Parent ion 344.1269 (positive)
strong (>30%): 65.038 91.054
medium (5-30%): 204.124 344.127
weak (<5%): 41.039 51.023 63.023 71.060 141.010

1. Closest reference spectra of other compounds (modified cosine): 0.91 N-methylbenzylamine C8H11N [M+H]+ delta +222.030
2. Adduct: [M+H]+
3. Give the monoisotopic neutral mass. 343.1200
4. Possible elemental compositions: C17H18ClN5O (-1.1 ppm), C10H17F4N7S (-1.8 ppm), C12H15F2N7O3 (-2.4 ppm), C15H22NO6P (+3.4 ppm), C22H17NO3 (-3.6 ppm); 34 CHNOPSFCl formulas within 5 ppm
5. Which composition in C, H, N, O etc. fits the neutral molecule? C17H18ClN5O
6. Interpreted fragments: 204.124 C10H14N5+; 91.054 C7H7+
7. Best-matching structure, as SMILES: CCn1nnnc1NCc1cc(Cl)ccc1OCc1ccccc1
8. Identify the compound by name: N-[2-(benzyloxy)-5-chlorobenzyl]-N-(1-ethyl-1H-tetraazol-5-yl)amine
9. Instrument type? Orbitrap ID-X, MSn scans merged into one pseudo-MS2
10. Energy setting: merged NCE 20/30/40/60
